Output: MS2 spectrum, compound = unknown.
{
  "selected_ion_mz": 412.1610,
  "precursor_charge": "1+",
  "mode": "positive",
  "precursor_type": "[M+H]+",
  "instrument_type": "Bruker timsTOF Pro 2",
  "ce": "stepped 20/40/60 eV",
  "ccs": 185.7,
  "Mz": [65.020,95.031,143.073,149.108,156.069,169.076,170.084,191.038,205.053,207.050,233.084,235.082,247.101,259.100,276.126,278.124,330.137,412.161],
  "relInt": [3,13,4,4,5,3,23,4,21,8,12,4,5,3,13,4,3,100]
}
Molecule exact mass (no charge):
411.1525
Can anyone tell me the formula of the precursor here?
C20H25ClF2N3O2+
Major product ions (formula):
276.126 C15H19ClN3+; 233.084 C13H14ClN2+; 169.076 C11H9N2+; 149.108 C9H13N2+; 95.031 C3H5F2O+
Fragment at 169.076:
C11H9N2+
Neutral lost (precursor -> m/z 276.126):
C5H6F2O2
What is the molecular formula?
C20H24ClF2N3O2
RDBE:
9
Functional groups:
amide, benzene ring, pyrazole, aryl chloride
Enter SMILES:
CC1(C)Cc2c(cnn2-c2ccccc2Cl)CN(C(=O)CCOCC(F)F)C1
